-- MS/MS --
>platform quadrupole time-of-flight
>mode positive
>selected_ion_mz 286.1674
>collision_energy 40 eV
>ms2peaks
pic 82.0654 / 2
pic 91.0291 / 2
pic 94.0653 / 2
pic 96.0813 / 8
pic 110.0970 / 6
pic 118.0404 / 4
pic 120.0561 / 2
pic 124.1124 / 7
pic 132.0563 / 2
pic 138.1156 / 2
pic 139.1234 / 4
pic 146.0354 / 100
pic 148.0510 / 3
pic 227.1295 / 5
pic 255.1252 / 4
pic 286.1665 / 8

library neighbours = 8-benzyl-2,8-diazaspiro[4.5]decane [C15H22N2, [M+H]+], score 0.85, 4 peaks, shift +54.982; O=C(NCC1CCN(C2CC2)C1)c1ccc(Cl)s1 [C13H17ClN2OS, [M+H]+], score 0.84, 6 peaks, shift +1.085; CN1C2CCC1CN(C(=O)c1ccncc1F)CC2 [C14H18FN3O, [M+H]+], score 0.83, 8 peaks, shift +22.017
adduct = [M+H]+
candidate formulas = C15H19N5O (+4.1 ppm), C11H25ClFN3O2 (-6.3 ppm), C10H19F4N5 (+8.6 ppm), C14H23NO5 (+8.8 ppm), C12H25F2NO2S (+9.5 ppm); 14 CHNOPSFCl formulas within 10 ppm
formula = C15H19N5O
precursor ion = C15H20N5O+
neutral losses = CH5N (methylamine) to 255.1252
smiles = CN1CC2CCCN(C(=O)c3cc4ncccn4n3)C2C1
